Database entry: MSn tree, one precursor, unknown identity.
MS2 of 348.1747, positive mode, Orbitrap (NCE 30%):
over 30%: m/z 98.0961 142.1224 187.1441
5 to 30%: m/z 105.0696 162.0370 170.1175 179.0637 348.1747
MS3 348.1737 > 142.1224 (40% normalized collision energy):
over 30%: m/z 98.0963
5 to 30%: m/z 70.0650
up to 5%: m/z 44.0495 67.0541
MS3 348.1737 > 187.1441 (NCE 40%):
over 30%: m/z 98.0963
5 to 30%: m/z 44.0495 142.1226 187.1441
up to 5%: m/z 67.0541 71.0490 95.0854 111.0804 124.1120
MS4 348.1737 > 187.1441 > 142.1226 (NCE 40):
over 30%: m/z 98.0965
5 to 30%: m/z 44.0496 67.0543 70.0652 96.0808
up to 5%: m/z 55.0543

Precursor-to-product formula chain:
C18H26N3O2S+ -(C10H10N2OS)-> C8H16NO+
C18H26N3O2S+ -(C9H7NS)-> C9H19N2O2+ -(CH3NO)-> C8H16NO+
{"adduct": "[M+H]+", "formula": "C18H25N3O2S", "smiles": "O=C(CN1CCCCC1CCO)NCCc1nc2ccccc2s1"}
